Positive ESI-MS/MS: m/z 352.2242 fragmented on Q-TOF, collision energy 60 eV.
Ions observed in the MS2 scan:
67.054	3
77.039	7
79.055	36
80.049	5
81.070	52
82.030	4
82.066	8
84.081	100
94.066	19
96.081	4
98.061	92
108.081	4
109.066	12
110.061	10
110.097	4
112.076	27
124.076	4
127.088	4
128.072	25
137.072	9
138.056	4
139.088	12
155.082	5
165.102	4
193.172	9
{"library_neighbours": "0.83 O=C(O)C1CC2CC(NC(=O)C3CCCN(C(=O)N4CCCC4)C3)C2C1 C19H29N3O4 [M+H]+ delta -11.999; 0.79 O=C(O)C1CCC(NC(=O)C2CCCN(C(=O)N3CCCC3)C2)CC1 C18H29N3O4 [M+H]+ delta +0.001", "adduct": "[M+H]+", "formula": "C18H29N3O4", "fragments": "98.061 C5H8NO+; 84.081 C5H10N+; 81.070 C6H9+", "groups": "carboxylic acid; amide; urea; piperidine; pyrrolidine", "smiles": "C1CCN(C(=O)N2CCCC(C(=O)NCC(CC3CC3)C(=O)O)C2)C1"}
